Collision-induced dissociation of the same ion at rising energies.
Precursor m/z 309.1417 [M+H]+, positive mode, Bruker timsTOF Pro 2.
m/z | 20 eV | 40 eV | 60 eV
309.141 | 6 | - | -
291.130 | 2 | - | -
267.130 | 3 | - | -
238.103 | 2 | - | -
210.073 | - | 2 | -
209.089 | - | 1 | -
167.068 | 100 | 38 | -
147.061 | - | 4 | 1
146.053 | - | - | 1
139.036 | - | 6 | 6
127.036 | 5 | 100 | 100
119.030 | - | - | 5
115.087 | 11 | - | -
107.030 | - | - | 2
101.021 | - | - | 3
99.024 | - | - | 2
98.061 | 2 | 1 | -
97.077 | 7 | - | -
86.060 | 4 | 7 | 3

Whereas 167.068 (C10H9F2+) is the most intense fragment under gentle conditions, 127.036 (C7H5F2+) prevails under harsh ones.
{"fragments": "167.068 C10H9F2+, 127.036 C7H5F2+, 115.087 C5H11N2O+", "formula": "C16H18F2N2O2", "name": "1-[1-(2,6-difluorophenyl)cyclobutanecarbonyl]-1,4-diazepan-5-one", "smiles": "C1CN(C(=O)C2(c3c(F)cccc3F)CCC2)CCNC1=O"}
